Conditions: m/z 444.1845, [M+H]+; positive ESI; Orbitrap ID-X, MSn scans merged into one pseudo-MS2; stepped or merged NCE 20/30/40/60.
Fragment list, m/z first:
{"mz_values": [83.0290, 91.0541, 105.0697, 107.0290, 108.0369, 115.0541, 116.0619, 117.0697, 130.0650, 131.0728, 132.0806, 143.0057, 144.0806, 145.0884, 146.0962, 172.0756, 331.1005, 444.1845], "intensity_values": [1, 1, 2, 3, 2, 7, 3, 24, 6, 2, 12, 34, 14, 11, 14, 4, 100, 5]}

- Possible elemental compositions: C11H28F3N7O6S (-0.4 ppm), C24H27ClFN3O2 (-0.8 ppm), C15H34N5O4PS2 (-4.0 ppm); 84 CHNOPSFCl formulas within 5 ppm
- Determine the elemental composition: C24H27ClFN3O2
- Identify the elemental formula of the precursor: C24H28ClFN3O2+
- Fragmentation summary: 331.1005 C18H17ClFN2O+; 143.0057 C7H5ClF+; 117.0697 C9H9+
- Name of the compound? N-[(2-CHLORO-4-FLUOROPHENYL)METHYL]-2-[1-(PIPERIDINE-1-CARBONYL)-1,2,3,4-TETRAHYDROISOQUINOLIN-2-YL]ACETAMIDE
- Putative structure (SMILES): O=C(CN1CCc2ccccc2C1C(=O)N1CCCCC1)NCc1ccc(F)cc1Cl
